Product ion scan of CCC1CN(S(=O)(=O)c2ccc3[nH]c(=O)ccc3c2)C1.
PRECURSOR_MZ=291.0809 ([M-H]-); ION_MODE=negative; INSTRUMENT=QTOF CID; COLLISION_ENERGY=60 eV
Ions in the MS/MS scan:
m/z = 89.0273 114.0344 142.0295 143.0371 159.0322
RelativeIntensity = 5 52 28 100 9
assignment = - [C8H4N-] [C9H4NO-] [C9H5NO-] -
